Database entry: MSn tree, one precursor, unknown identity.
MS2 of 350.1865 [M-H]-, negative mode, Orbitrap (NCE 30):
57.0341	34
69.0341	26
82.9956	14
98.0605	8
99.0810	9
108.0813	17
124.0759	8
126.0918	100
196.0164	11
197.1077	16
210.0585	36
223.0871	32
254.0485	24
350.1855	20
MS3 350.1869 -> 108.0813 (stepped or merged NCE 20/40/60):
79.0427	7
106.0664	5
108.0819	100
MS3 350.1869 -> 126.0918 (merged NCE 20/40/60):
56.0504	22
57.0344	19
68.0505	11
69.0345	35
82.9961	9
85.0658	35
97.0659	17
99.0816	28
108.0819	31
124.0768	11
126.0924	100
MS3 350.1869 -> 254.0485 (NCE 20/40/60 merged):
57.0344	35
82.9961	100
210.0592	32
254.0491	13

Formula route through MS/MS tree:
C21H24N3O2- -(C14H14N2O2)-> C7H10N-
C21H24N3O2- -(C14H12N2O)-> C7H12NO-
{"formula": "C21H25N3O2", "smiles": "Cc1ccc(Cc2ccccn2)cc1NC(=O)N1CCOC2(CCC2)C1"}
